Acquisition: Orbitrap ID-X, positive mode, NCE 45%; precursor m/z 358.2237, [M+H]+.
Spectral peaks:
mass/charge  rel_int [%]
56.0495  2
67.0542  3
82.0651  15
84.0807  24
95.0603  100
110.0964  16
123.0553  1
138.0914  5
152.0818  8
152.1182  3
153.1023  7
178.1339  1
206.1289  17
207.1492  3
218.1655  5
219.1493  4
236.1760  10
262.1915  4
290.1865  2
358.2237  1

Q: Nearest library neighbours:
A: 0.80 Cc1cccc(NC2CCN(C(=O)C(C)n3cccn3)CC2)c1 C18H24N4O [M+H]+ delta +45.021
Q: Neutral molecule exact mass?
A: 357.2165
Q: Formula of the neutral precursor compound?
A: C19H27N5O2
Q: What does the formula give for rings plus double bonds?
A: 9
Q: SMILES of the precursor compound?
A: CC(C(=O)N1CCC(COc2ccc(C(C)(C)C)nn2)C1)n1cccn1
